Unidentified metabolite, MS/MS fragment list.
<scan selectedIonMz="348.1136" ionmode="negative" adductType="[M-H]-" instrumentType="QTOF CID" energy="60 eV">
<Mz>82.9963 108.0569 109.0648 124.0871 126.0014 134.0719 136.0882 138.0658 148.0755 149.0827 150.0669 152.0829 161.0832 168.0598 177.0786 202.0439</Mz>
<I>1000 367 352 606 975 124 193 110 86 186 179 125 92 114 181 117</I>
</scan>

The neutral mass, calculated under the [M-H]- assumption, is 348.1136 + 1.0073 = 349.1209 Da.
Of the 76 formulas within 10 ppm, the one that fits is C15H19N5O3S (0.0 ppm, RDBE 9).
Sub-formulas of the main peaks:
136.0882 C7H10N3-, loss of C8H8N2O3S
126.0014 C5H4NOS-, loss of C10H14N4O2
124.0871 C6H10N3-, loss of C9H8N2O3S
108.0569 C5H6N3-, loss of C10H12N2O3S
82.9963 C4H3S-, loss of C11H15N5O3
The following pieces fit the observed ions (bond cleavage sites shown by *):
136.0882 *CC(*)c1nc(C(C)C)n[nH]1
126.0014 *c1cc(C(N)=O)cs1
124.0871 *C(*)c1nc(C(C)C)n[nH]1
108.0569 *c1nc(C(C)C)n[nH]1
Structure: O=C(c1cc(C(N)=O)cs1)N1CCOC(c2nc(C(C)C)n[nH]2)C1 (C15H19N5O3S).
